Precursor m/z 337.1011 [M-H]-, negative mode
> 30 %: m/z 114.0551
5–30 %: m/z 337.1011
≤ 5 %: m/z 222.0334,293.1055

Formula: C16H16F2N2O4
Fragments: 114.0551 C5H8NO2-
Smiles: O=C(O)C1CCCN1C(=O)C1CCN(c2ccc(F)c(F)c2)C1=O
Instrument: Bruker timsTOF Pro 2
Collision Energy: 20/40/60 eV combined
Ccs: 191.0
